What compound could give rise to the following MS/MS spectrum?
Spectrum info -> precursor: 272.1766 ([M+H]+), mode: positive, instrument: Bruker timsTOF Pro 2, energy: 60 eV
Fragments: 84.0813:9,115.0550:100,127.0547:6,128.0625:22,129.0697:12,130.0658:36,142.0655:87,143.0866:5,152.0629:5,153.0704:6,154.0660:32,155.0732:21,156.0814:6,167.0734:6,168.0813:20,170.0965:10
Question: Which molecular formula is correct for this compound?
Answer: C16H21N3O
Question: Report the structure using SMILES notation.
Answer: CC(C(N)=O)N1CCC(c2c[nH]c3ccccc23)CC1
Question: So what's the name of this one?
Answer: 2-[4-(1H-indol-3-yl)piperidin-1-yl]propanamide
